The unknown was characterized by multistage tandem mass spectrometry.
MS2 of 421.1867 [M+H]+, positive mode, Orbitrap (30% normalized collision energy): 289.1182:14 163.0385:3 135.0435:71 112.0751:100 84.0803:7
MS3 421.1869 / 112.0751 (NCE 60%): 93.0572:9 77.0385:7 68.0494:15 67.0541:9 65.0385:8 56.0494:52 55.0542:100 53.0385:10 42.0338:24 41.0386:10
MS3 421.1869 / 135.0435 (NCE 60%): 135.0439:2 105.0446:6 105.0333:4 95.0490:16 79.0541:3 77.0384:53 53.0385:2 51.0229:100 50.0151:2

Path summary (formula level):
C23H25N4O4+, minus C17H15N3O3 gives C6H10NO+
C23H25N4O4+, minus C15H18N4O2 gives C8H7O2+
Formula	C23H24N4O4
Name	N-[(2H-1,3-BENZODIOXOL-5-YL)METHYL]-1-[3-(2-METHYLPHENYL)-1,2,4-OXADIAZOL-5-YL]PIPERIDINE-4-CARBOXAMIDE
Smiles	Cc1ccccc1-c1noc(N2CCC(C(=O)NCc3ccc4c(c3)OCO4)CC2)n1
